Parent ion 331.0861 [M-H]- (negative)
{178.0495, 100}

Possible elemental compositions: C18H12F4N2 (-0.9 ppm), C10H16F4N4O2S (+1.1 ppm), C17H17ClN2O3 (+1.8 ppm); 37 CHNOPSFCl formulas within 5 ppm
Elemental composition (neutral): C17H17ClN2O3
Precursor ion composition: C17H16ClN2O3-
Rings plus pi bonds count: 10
Give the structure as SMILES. Cc1ccc(N2CC(C(=O)NCc3ccco3)CC2=O)cc1Cl
Which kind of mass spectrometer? Orbitrap ID-X
Collision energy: 15% (normalized)
